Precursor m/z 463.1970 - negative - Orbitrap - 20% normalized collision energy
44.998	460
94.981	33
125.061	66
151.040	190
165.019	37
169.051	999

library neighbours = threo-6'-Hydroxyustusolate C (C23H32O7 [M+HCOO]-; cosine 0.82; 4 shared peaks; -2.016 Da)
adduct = [M+HCOO]-
neutral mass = 418.1992
formula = C23H30O7
fragments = 169.051 C8H9O4-, 165.019 C8H5O4-, 151.040 C8H7O3-, 125.061 C7H9O2-, 44.998 CHO2-
class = Organoheterocyclic compounds > Naphthofurans
np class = Terpenoids / Sesquiterpenoids
name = (E,E)-6-carbonyl-7-hydroxy-2,4-octadienoic acid 6-strobilactone-B ester
smiles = CC(O)C(=O)C=CC=CC(=O)OC1C=C2COC(=O)C2(O)C2(C)CCCC(C)(C)C12
